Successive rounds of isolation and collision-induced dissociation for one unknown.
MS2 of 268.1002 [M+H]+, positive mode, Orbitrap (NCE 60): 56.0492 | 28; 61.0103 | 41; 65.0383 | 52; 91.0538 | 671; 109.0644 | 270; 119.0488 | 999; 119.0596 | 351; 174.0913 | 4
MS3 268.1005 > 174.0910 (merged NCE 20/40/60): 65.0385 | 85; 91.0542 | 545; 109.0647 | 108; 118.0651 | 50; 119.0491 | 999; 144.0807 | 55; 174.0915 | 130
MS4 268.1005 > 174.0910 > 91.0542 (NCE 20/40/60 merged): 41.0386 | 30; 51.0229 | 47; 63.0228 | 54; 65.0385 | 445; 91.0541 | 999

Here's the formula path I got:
C13H18NO3S+ -(C2H6O2S)-> C11H12NO+ -(C4H5NO)-> C7H7+
Question: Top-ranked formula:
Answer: C13H17NO3S
Question: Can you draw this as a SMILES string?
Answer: CSCCC(NC(=O)c1ccc(C)cc1)C(=O)O
Question: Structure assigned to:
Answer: methyl-N-(4-methylbenzoyl)homocysteine
